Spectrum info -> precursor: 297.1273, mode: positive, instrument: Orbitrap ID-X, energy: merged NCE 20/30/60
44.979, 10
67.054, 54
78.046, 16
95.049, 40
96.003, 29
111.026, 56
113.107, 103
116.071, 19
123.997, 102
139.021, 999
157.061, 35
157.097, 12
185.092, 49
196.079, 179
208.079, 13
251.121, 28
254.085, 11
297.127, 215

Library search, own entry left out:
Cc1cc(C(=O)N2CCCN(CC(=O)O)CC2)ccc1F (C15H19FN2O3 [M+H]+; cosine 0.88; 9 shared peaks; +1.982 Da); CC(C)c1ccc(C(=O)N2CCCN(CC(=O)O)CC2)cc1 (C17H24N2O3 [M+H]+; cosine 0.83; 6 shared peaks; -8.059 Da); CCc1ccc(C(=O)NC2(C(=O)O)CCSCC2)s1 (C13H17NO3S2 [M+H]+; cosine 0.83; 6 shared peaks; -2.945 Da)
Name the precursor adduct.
[M+H]+
Possible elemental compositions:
C14H20N2O3S (+1.9 ppm), C12H22F2N2S2 (+2.6 ppm), C13H25ClO3S (-4.3 ppm), C10H19F2N4O2P (-4.5 ppm); 18 CHNOPSFCl formulas within 5 ppm
Which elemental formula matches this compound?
C14H20N2O3S
Calculated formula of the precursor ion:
C14H21N2O3S+
Formula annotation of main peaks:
196.079 C10H14NOS+; 185.092 C8H13N2O3+; 139.021 C7H7OS+; 123.997 C6H4OS+; 113.107 C6H13N2+; 111.026 C6H7S+; 95.049 C6H7O+; 67.054 C5H7+
Which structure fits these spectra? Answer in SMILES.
CCc1ccc(C(=O)N2CCCN(CC(=O)O)CC2)s1
